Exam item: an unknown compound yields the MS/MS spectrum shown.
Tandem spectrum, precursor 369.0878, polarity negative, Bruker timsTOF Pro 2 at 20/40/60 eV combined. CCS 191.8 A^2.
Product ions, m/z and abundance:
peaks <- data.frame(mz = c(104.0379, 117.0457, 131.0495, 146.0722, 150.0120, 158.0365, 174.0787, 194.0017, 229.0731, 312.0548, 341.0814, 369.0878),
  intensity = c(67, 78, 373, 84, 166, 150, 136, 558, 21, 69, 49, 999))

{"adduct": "[M-H]-", "precursor_ion": "C17H14ClN6O2-", "formula": "C17H15ClN6O2", "smiles": "Cn1nnnc1-c1cccc(NC(=O)CNC(=O)c2cccc(Cl)c2)c1"}
